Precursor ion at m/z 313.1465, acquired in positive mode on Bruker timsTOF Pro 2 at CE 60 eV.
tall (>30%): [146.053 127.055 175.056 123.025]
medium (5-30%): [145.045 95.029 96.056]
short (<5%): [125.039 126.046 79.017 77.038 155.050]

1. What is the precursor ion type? [M+H]+
2. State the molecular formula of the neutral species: C17H17FN4O
3. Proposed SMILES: Fc1ccccc1-c1ccc(CNC2CCc3ncnn3C2)o1
